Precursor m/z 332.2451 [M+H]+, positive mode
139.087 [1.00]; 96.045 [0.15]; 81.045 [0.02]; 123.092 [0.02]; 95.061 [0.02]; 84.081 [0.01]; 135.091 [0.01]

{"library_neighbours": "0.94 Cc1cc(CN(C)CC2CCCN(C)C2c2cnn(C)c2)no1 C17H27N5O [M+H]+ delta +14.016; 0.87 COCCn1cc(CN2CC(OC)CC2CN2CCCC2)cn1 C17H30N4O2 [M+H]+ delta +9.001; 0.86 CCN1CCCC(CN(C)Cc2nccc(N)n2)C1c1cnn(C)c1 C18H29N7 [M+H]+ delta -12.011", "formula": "C18H29N5O", "groups": "tertiary amine; piperidine; pyrazole", "smiles": "CCN1CCCC(CN(C)Cc2cc(C)on2)C1c1cnn(C)c1", "instrument": "Bruker timsTOF Pro 2", "collision_energy": "40 eV", "ccs": "179.2"}
